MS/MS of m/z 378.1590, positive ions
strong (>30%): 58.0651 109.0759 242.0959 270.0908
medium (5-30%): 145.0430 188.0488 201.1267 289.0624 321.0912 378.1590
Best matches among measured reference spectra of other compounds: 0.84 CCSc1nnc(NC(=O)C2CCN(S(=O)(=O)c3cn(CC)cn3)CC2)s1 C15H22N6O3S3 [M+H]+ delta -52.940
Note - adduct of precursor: [M+H]+
What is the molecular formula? C17H23N5O3S
Report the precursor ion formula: C17H24N5O3S+
Major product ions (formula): 270.0908 C11H16N3O3S+, 242.0959 C10H16N3O2S+, 58.0651 C3H8N+
Can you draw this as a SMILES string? CCn1cnc(S(=O)(=O)N2CCC(C(=O)Nc3ncccc3C)CC2)c1
MS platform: Orbitrap ID-X
Collision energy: 30% (normalized)
